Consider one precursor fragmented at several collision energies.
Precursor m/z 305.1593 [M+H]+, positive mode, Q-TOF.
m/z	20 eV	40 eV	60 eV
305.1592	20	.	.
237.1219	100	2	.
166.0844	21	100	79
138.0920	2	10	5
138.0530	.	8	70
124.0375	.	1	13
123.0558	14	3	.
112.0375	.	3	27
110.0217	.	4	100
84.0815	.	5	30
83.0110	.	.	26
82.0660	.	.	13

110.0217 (C3H3F3N+) becomes the base peak at high energy, while 237.1219 (C10H16F3N2O+) holds that role at low energy.
List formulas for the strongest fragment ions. 237.1219 C10H16F3N2O+; 166.0844 C7H11F3N+; 138.0530 C5H7F3N+; 124.0375 C4H5F3N+; 123.0558 C6H7N2O+; 112.0375 C3H5F3N+; 110.0217 C3H3F3N+; 84.0815 C5H10N+
Formula: C13H19F3N4O
Compound: 3-(1H-pyrazol-1-yl)-N-[1-(2,2,2-trifluoroethyl)piperidin-3-yl]propanamide
Proposed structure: O=C(CCn1cccn1)NC1CCCN(CC(F)(F)F)C1
